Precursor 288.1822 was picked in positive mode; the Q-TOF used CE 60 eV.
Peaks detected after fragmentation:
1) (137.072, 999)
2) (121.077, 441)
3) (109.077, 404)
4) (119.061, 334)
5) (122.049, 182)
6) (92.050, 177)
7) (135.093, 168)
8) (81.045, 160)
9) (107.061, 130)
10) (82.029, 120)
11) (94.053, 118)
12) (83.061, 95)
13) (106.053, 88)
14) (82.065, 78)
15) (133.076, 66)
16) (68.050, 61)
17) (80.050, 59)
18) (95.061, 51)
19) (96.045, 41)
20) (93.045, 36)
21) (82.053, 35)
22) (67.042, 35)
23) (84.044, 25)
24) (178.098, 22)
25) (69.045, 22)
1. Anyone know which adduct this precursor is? [M+H]+
2. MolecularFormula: C15H21N5O
3. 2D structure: CCc1nn(C)cc1C(=O)NCC1CCn2ccnc2C1
